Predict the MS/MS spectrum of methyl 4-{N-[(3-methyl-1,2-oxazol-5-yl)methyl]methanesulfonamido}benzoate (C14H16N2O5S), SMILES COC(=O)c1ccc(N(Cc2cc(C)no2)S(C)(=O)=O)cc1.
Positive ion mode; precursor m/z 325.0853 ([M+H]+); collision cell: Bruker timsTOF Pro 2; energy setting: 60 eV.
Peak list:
|Peak m/z|rel_int|
|-----|-----|
|75.024|32|
|77.039|111|
|78.035|111|
|82.030|72|
|84.045|37|
|91.055|41|
|96.045|73|
|103.019|54|
|104.050|314|
|117.057|30|
|119.013|30|
|120.021|36|
|132.045|999|
|135.045|56|
|162.056|33|
|164.072|114|
